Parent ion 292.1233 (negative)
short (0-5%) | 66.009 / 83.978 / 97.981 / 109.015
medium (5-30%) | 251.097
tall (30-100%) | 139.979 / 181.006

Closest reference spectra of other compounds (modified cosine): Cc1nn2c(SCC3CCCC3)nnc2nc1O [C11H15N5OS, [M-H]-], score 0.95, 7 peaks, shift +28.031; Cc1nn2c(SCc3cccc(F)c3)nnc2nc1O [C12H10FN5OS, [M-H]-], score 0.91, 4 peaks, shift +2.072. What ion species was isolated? [M-H]-. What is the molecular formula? C13H19N5OS. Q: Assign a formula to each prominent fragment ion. 251.097 C11H15N4OS-, 181.006 C5H3N5OS-. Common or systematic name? 3-[(cycloheptylmethyl)sulfanyl]-6-methyl-[1,2,4]triazolo[4,3-b][1,2,4]triazin-7-ol. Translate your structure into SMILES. Cc1nn2c(SCC3CCCCCC3)nnc2nc1O. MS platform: Bruker timsTOF Pro 2. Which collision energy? 40 eV. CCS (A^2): 173.0.
